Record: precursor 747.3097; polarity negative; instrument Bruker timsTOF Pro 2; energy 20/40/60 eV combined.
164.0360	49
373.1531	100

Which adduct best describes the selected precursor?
[2M-H]-
Which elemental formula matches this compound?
C18H22N4O5
Structure, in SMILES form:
Cc1cc(O)cc(=O)n1CC(=O)N1CCOC(C)C1c1nc(C2CC2)no1
